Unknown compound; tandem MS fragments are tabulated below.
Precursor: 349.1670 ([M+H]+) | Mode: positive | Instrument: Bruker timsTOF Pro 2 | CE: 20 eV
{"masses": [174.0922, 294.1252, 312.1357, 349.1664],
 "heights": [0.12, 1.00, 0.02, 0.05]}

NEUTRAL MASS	348.1586
FORMULA	C20H20N4O2
GROUPS	amide; lactam; benzene ring; pyridine; alkyne
SMILES	C1CCN(c2cccc(CNc3ccc(C(=O)NCC#C)cn3)c2)C1=O
